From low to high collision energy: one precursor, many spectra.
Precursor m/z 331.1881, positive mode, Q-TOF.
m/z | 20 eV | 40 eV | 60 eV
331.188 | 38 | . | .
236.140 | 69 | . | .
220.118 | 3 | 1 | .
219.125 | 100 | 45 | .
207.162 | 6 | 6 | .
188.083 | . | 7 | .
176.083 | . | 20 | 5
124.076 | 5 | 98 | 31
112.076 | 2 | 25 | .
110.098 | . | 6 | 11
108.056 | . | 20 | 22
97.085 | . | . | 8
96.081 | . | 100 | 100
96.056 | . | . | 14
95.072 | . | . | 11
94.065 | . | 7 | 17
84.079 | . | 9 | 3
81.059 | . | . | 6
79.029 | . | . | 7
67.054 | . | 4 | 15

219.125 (C11H15N4O+) rules the low-energy spectrum, and 96.081 (C6H10N+) rules the high-energy one.
adduct: [M+H]+
fragments: 236.140 C12H18N3O2+; 219.125 C11H15N4O+; 176.083 C9H10N3O+; 124.076 C7H10NO+; 112.076 C6H10NO+; 110.098 C7H12N+; 108.056 C5H6N3+; 96.081 C6H10N+
formula: C16H22N6O2
smiles: C1CC(C(=O)Nc2ncccn2)CCN1Cc1noc(C(C)C)n1
